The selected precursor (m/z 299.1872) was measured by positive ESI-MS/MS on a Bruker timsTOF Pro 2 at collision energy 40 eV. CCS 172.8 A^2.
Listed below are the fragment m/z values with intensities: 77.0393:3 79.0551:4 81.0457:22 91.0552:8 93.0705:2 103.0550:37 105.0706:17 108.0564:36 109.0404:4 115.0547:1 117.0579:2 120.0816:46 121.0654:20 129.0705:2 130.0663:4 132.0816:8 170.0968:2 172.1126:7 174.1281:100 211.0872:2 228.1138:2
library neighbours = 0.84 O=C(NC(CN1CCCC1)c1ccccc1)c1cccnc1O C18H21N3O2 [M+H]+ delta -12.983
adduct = [M+H]+
neutral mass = 298.1794
formula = C17H22N4O
precursor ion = C17H23N4O+
fragments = 174.1281 C12H16N+; 120.0816 C8H10N+; 103.0550 C8H7+
smiles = C(C(NC(=O)Cc1ccn[nH]1)c1ccccc1)N1CCCC1
name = N-[1-phenyl-2-(pyrrolidin-1-yl)ethyl]-2-(1H-pyrazol-5-yl)acetamide
